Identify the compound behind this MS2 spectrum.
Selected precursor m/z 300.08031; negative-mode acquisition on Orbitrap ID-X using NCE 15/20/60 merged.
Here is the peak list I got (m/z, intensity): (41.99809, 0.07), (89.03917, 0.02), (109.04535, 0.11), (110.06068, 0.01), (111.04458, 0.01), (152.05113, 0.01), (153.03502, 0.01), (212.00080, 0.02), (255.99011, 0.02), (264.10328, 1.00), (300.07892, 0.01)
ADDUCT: [M+Cl]-
NEUTRAL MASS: 265.1114
NEUTRAL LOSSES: ClH (hydrogen chloride) to 264.10328
DIAGNOSTIC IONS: 41.99809 = cyanate
FORMULA: C14H16FNO3
GROUPS: carboxylic acid, amide, benzene ring, aryl fluoride
SMILES: c1(C)ccc(F)cc1C(=O)NC1CCC(C(=O)O)C1
